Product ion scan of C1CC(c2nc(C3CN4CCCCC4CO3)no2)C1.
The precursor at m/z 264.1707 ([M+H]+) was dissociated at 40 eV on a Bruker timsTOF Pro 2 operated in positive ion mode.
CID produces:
# S above 30% of base peak
140.1075 [C8H14NO+]	110.0971 [C7H12N+]
# M 5-30%
182.1292 [C9H16N3O+]	165.1032 [C9H13N2O+]	138.0925 [C8H12NO+]	112.1130 [C7H14N+]	82.0666 [C5H8N+]
# W below 5%
81.0713 [C6H9+]
Collision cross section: 168.1
